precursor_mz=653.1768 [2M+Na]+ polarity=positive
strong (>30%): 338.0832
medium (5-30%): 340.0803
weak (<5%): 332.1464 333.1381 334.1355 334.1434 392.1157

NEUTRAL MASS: 315.0941
FORMULA: C14H18FNO4S
INSTRUMENT: Bruker timsTOF Pro 2
COLLISION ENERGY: stepped 20/40/60 eV
CCS: 248.1
